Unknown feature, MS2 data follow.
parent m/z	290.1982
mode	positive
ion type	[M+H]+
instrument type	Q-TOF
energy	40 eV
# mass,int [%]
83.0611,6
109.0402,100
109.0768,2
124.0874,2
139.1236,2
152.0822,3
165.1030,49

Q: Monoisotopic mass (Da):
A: 289.1903
Q: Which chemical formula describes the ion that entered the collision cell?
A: C15H24N5O+
Q: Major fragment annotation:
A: 165.1030 C9H13N2O+, 109.0402 C5H5N2O+, 83.0611 C4H7N2+
Q: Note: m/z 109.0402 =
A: C5H5N2O+
Q: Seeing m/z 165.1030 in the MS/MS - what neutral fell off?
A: C6H11N3
Q: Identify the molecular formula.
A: C15H23N5O
Q: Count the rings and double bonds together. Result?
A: 7
Q: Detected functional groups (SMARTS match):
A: amide; pyrazole
Q: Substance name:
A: 1-butyl-N-(5-ethyl-1-methyl-1H-pyrazol-4-yl)-3-methyl-1H-pyrazole-4-carboxamide
Q: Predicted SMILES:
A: CCCCn1cc(C(=O)Nc2cnn(C)c2CC)c(C)n1
